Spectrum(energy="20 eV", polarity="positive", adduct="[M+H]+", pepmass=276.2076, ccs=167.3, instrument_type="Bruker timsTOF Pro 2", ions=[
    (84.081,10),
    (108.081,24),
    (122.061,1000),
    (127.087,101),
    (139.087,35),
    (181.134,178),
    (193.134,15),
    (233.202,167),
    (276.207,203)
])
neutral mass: 275.1998
precursor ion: C16H26N3O+
fragments: 181.134 C10H17N2O+, 139.087 C7H11N2O+, 127.087 C6H11N2O+, 122.061 C7H8NO+
formula: C16H25N3O
smiles: Cc1ccc(C(=O)N2CCC(NCC3CC3)CC2)n1C
